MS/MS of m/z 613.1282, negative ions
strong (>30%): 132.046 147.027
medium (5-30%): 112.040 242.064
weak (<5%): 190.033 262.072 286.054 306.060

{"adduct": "[2M-H]-", "formula": "C15H14FNO3S", "smiles": "O=C(Cc1csc2ccccc12)N1CCC(F)(C(=O)O)C1", "name": "1-[2-(1-benzothiophen-3-yl)acetyl]-3-fluoropyrrolidine-3-carboxylic acid", "instrument": "Bruker timsTOF Pro 2", "collision_energy": "60 eV", "ccs": "229.1"}
